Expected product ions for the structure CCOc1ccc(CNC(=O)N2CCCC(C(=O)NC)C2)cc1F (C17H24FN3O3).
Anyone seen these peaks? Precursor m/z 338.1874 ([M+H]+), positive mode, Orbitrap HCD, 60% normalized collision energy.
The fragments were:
strong (>30%): 125.039 [C7H6FO+]
medium (5-30%): 84.080 [C5H10N+] 105.033 [C7H5O+]
weak (<5%): 77.038 [C6H5+] 95.049 [C6H7O+] 145.076 [C9H9N2+]
